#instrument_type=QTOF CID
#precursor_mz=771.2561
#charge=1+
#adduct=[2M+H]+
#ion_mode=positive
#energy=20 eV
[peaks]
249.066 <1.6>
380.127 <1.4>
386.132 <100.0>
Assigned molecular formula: C20H17F2N3O3
Compound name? 1-(4-fluoro-3-methylphenyl)-4-{3-[(4-fluorophenoxy)methyl]-1,2,4-oxadiazol-5-yl}pyrrolidin-2-one
Output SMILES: Cc1cc(N2CC(c3nc(COc4ccc(F)cc4)no3)CC2=O)ccc1F
